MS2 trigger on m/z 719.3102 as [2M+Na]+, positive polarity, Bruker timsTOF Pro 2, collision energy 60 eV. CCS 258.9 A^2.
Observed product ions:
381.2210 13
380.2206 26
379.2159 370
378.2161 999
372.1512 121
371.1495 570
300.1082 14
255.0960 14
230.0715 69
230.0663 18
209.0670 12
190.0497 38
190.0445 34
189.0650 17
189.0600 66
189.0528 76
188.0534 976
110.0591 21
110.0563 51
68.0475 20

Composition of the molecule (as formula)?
C17H21FN4O3
Assign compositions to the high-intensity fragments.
371.1495 C17H21FN4NaO3+
How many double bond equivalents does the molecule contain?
9
Give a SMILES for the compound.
C(=O)(NC(C)c1nc(-c2cccc(F)c2)no1)NC1CC(O)C1(C)C
